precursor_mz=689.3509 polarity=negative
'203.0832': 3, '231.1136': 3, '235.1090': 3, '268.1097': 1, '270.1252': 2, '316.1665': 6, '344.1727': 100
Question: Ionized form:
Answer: [2M-H]-
Question: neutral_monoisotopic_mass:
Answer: 345.1801
Question: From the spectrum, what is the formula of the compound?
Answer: C17H23N5O3
Question: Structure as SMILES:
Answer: COC1CN(C(=O)c2cc(O)nc(C(C)C)c2)CC1c1cn(C)nn1
Question: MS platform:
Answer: Bruker timsTOF Pro 2
Question: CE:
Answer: stepped 20/40/60 eV
Question: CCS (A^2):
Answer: 260.5
